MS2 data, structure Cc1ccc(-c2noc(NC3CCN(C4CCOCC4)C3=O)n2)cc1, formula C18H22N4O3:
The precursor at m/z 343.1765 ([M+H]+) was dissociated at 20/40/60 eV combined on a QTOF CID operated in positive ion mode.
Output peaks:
(91.0546, 45), (99.0557, 16), (127.0507, 17), (131.0611, 7), (133.0766, 61), (159.0558, 39), (211.1082, 100), (343.1765, 8)
CCS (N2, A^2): 187.2
